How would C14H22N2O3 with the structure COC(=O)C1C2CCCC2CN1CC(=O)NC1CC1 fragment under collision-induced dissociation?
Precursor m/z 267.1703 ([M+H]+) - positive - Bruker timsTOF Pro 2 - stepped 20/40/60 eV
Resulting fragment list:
94.0658;5 "C6H8N+"
110.0968;8 "C7H12N+"
122.0968;20 "C8H12N+"
124.1125;37 "C8H14N+"
154.1232;66 "C9H16NO+"
182.1184;84 "C10H16NO2+"
207.1499;100 "C12H19N2O+"
267.1707;36 "C14H23N2O3+"
